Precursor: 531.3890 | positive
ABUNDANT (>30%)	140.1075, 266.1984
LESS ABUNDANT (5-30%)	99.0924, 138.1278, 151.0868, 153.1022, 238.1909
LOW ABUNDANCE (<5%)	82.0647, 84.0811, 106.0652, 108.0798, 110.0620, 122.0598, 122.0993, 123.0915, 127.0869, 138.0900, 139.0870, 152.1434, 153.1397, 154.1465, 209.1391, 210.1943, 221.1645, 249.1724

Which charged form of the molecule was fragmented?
[2M+H]+
What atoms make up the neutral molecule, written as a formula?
C13H23N5O
Which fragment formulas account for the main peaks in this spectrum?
266.1984 C13H24N5O+, 209.1391 C10H17N4O+, 151.0868 C8H11N2O+, 127.0869 C6H11N2O+, 123.0915 C7H11N2+, 99.0924 C5H11N2+, 84.0811 C5H10N+
functional_groups:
amide, secondary amine, piperazine
Predicted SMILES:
CC(C)CCn1cc(C(=O)N2CCNC(C)C2)nn1
Can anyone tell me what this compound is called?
3-methyl-1-[1-(3-methylbutyl)-1H-1,2,3-triazole-4-carbonyl]piperazine
MS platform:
Bruker timsTOF Pro 2
Which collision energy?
40 eV
Collision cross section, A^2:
256.1
